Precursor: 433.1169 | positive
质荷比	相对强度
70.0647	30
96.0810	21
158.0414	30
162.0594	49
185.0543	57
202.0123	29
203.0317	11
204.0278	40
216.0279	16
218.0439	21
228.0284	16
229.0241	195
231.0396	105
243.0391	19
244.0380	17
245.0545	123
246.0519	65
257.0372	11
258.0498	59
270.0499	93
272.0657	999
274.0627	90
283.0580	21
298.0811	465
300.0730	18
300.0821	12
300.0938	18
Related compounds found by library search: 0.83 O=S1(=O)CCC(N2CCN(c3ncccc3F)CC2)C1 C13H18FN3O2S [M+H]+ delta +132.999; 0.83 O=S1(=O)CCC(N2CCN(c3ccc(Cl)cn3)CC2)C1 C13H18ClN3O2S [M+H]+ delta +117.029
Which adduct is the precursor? [M+H]+
Formulas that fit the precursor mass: C22H16F4N2O3 (-0.2 ppm), C20H21FN4O2S2 (+1.5 ppm), C10H25ClF3N6O3PS (+2.1 ppm), C14H17F5N4O6 (+6.5 ppm), C16H17FN10S2 (+7.7 ppm); 287 CHNOPSFCl formulas within 10 ppm
MolecularFormula: C20H21FN4O2S2
Which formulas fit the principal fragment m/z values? 298.0811 C16H13FN3S+, 272.0657 C14H11FN3S+, 270.0499 C14H9FN3S+, 231.0396 C12H8FN2S+, 229.0241 C12H6FN2S+
Total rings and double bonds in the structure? 12
Translate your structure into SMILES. O=S1(=O)CCC(N2CCN(c3ncnc4scc(-c5ccc(F)cc5)c34)CC2)C1
Instrument: Bruker timsTOF Pro 2
Energy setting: 60 eV
CCS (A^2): 194.7
